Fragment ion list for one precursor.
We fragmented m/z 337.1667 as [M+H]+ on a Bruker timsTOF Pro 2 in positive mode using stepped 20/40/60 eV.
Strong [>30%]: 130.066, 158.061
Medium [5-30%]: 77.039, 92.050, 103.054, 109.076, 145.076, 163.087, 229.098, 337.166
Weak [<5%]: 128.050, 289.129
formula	C19H20N4O2
smiles	c1ccc2c(ccn2C)c1C(=O)NCCC(=O)Nc1cccc(C)n1
